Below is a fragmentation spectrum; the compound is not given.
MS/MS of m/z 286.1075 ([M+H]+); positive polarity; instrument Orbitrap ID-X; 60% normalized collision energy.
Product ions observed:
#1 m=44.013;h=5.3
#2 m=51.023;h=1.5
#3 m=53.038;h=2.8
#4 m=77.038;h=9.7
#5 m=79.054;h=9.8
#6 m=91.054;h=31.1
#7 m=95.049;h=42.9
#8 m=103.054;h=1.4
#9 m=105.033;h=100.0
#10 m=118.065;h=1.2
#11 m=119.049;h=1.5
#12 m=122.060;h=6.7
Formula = C16H15NO4
Smiles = O=C(NC(c1ccccc1)C(O)C(=O)O)c1ccccc1
